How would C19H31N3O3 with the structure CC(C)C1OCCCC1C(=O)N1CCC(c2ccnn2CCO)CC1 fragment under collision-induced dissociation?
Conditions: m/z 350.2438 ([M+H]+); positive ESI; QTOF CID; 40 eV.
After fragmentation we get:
67.055 , 9 C5H7+; 84.082 , 9 C5H10N+; 109.101 , 55 C8H13+; 113.071 , 7 C5H9N2O+; 135.092 , 12 C8H11N2+; 137.097 , 8 C9H13O+; 179.118 , 8 C10H15N2O+; 196.145 , 100 C10H18N3O+; 204.114 , 9 C11H14N3O+; 222.124 , 74 C11H16N3O2+; 332.234 , 25 C19H30N3O2+; 350.244 , 14 C19H32N3O3+
Ion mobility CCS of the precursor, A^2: 190.1
